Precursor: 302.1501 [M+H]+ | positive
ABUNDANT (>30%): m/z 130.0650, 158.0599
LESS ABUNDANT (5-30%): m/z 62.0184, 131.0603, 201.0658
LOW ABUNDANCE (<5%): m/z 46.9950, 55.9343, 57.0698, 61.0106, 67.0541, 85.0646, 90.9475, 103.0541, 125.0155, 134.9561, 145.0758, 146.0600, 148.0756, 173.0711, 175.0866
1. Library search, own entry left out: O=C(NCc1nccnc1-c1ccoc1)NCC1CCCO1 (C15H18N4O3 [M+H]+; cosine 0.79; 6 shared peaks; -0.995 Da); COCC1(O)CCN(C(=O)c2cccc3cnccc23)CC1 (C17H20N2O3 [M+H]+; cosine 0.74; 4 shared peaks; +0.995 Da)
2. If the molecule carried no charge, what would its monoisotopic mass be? 301.1426
3. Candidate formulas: C16H19N3O3 (+0.6 ppm), C13H23ClF3NO (+2.6 ppm), C13H20FN3O4 (-3.2 ppm), C14H24NO4P (-4.9 ppm), C11H19F4N3O2 (+4.9 ppm); 16 CHNOPSFCl formulas within 5 ppm
4. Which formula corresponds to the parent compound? C16H19N3O3
5. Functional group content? urea, pyridine, furan
6. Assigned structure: O=C(NCc1cccnc1-c1ccco1)NC1CCOCC1
7. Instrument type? Orbitrap ID-X
8. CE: NCE 60
